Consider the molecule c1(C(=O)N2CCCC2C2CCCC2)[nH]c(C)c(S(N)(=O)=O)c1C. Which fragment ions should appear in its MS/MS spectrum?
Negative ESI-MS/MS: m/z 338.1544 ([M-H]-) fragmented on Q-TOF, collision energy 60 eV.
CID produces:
Ion m/z: 77.9664; 92.0505; 94.0669; 121.0523; 137.0721; 172.0313; 259.1821
rel_int: 748; 68; 999; 35; 151; 46; 254
label: NO2S-; C6H6N-; C6H8N-; C7H7NO-; C7H9N2O-; C6H8N2O2S-; C16H23N2O-
